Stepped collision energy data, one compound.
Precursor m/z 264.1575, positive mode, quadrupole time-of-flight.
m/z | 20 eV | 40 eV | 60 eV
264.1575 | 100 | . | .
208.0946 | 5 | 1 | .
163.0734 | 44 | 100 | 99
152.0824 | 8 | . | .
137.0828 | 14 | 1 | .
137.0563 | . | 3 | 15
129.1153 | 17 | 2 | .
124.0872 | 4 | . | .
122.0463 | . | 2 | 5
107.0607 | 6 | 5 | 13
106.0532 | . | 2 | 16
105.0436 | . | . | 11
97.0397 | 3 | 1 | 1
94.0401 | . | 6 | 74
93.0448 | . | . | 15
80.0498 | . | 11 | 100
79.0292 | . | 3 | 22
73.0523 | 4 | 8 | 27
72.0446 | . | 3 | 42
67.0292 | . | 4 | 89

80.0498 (C5H6N+) becomes the base peak at high energy, while 264.1575 (C11H18N7O+) holds that role at low energy.
{"adduct": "[M+H]+", "formula": "C11H17N7O", "smiles": "O=C(NC(C)(C)C)C(C)Nc1ccc2nnnn2n1"}
